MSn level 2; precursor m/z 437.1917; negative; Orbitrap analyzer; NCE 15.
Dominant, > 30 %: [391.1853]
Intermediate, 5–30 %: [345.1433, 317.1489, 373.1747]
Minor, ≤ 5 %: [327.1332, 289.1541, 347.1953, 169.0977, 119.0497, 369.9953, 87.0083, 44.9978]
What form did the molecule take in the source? [M+HCOO]-
Mass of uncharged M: 392.1947
Chemical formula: C20H28N2O6
Peak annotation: 391.1853 C20H27N2O6-, 373.1747 C20H25N2O5-, 345.1433 C18H21N2O5-, 327.1332 C18H19N2O4-, 317.1489 C17H21N2O4-
Which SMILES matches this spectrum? CCOC(=O)C1OC1C(=O)NC(CC(C)C)C(=O)NCCc1ccc(O)cc1
Any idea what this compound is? JPM-OEt
